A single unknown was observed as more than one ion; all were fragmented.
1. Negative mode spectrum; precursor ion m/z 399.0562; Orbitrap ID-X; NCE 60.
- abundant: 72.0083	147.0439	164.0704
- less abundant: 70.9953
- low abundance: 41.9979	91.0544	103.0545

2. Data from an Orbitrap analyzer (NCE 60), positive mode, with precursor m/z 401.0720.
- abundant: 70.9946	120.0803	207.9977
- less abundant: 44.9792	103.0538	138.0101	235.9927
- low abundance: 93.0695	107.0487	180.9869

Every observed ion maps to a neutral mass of 400.0635 from 399.0562 as [M-H]-, 400.0647 from 401.0720 as [M+H]+.
Question: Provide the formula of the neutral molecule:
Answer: C20H17ClN2O3S
Question: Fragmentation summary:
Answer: from the [M-H]- precursor, 164.0704 C9H10NO2-; 147.0439 C9H7O2-; 91.0544 C7H7-; 72.0083 C2H2NO2-
Question: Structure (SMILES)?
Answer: O=C(Cc1csc(-c2ccc(Cl)cc2)n1)NC(Cc1ccccc1)C(=O)O
